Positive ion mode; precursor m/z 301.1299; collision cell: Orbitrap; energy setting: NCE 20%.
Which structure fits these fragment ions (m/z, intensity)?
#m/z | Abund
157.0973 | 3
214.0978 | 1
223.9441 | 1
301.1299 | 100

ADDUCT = [M+H]+
NEUTRAL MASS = 300.1222
CANDIDATE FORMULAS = C15H16N4O3 (+1.3 ppm), C13H18F2N4S (+2.0 ppm), C11H20F3N2O2P (+3.9 ppm); 18 CHNOPSFCl formulas within 5 ppm
FORMULA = C15H16N4O3
SMILES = O=C1OCCN1C1CCN(c2cc(=O)n3ccccc3n2)C1
